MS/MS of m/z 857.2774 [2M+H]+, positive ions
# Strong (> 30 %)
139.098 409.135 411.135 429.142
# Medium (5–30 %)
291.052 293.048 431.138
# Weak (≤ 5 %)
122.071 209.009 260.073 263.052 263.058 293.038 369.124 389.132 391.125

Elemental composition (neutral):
C18H20ClF3N6O
Product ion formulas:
139.098 C6H11N4+
Unsaturation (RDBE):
10
Annotated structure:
O=C(NCc1nnc2n1CCC2)C1CCN(c2ncc(C(F)(F)F)cc2Cl)CC1
Instrument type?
Bruker timsTOF Pro 2
CE:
60 eV
CCS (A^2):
273.7
